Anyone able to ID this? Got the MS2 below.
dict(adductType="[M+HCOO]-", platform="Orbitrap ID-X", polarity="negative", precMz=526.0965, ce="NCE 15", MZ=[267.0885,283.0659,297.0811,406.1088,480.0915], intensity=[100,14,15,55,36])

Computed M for [M+HCOO]-: 526.0965 - 44.9982 = 481.0983
Of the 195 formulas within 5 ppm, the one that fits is C23H20ClN5O3S (+1.6 ppm, RDBE 16).
Candidate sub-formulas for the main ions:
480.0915 C23H19ClN5O3S-, loss of formic acid from the adduct (CH2O2)
297.0811 C15H13N4OS-, loss of C9H8ClNO4
283.0659 C14H11N4OS-, loss of C10H10ClNO4
This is N-(3-chloro-4-methoxyphenyl)-2-({3-[(4-methylphenyl)methyl]-4-oxo-3,4-dihydropteridin-2-yl}sulfanyl)acetamide (C23H20ClN5O3S): COc1ccc(NC(=O)CSc2nc3nccnc3c(=O)n2Cc2ccc(C)cc2)cc1Cl
